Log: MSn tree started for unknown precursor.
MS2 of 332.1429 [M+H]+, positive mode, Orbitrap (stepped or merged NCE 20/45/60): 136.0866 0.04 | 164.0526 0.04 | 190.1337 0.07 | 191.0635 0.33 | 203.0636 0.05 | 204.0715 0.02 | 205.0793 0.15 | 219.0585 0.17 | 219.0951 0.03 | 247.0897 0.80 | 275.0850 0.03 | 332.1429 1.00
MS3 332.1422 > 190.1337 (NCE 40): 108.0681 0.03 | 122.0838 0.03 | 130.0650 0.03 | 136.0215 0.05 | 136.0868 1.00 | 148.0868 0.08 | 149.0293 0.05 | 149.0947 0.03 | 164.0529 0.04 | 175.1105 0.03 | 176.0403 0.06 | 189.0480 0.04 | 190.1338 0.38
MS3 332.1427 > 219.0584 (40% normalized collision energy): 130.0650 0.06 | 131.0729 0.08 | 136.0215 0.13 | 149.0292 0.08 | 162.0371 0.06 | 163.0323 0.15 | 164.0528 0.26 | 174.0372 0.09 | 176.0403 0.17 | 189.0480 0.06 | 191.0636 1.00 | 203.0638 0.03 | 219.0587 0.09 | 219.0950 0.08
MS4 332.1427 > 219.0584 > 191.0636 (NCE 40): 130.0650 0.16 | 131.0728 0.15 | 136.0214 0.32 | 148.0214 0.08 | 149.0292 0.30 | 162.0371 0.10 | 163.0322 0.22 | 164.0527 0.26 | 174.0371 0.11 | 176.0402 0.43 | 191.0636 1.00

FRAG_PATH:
C17H22N3O2S+ -(C6H11NO)-> C11H11N2OS+ -(CO)-> C10H11N2S+
What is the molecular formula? C17H21N3O2S. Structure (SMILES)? CCc1cccc2sc(N3CCOC(C(=O)NC4CC4)C3)nc12. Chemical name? N-cyclopropyl-4-(4-ethyl-1,3-benzothiazol-2-yl)morpholine-2-carboxamide.
